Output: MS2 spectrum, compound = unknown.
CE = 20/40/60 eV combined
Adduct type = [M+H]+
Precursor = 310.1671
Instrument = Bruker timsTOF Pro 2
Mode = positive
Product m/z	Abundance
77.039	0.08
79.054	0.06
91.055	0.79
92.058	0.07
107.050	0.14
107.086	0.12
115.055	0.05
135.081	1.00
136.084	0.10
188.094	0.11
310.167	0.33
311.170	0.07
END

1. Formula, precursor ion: C17H20N5O+
2. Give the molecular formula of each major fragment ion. 188.094 C9H10N5+, 135.081 C9H11O+, 107.086 C8H11+, 107.050 C7H7O+, 91.055 C7H7+
3. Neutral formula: C17H19N5O
4. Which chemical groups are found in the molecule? aniline nitrogen; benzene ring; imidazole; pyrimidine
5. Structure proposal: CCOc1ccccc1CNc1ncnc2c1ncn2C1CC1
